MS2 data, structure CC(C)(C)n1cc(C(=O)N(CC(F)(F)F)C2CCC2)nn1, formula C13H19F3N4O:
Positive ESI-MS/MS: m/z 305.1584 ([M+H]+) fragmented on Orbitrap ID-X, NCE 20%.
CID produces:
249.096: 999 C9H12F3N4O+; 55.054: 266 C4H7+; 195.049: 174 C5H6F3N4O+
167.043: 59; 150.016: 47 C5H3F3NO+; 57.070: 44 C4H9+
86.024: 38; 221.090: 31
